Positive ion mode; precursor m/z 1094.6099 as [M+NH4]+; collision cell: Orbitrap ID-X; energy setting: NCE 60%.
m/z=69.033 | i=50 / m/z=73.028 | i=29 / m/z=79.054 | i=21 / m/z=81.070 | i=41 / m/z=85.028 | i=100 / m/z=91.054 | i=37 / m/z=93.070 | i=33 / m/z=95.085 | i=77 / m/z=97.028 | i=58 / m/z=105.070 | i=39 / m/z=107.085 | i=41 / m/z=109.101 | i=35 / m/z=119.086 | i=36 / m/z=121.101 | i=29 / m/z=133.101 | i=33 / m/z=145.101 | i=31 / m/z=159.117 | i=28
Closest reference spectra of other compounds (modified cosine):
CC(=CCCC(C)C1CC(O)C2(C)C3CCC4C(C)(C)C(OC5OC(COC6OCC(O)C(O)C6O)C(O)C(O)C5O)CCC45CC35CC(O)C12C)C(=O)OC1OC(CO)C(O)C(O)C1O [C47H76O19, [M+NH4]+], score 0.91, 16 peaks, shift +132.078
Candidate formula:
C53H88O22
Sum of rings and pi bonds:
10
Chemical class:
Lipids and lipid-like molecules > Prenol lipids > Terpene glycosides
Structure, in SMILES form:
CC1(C)CCC2(COC3OC(CO)C(O)C(O)C3O)C(O)CC3(C)C(=CCC4C5(C)CCC(OC6OC(COC7OC(COC8OCC(O)C(O)C8O)C(O)C(O)C7O)C(O)C(O)C6O)C(C)(C)C5CCC43C)C2C1
